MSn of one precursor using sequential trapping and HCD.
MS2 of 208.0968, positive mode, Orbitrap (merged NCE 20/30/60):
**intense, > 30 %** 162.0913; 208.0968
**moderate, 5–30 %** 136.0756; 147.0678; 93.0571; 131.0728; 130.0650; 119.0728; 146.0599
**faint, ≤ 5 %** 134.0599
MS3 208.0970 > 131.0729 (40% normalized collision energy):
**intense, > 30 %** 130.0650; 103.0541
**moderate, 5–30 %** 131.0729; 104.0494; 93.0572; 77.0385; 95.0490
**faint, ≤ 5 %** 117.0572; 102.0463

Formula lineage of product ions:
C11H14NO3+ -(C2H5O3)-> C9H9N+
{"adduct": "[M+H]+", "formula": "C11H13NO3", "smiles": "COc1ccc2c(c1)NC(C(=O)O)CC2", "name": "7-Methoxy-1,2,3,4-tetrahydroquinoline-2-carboxylic acid"}
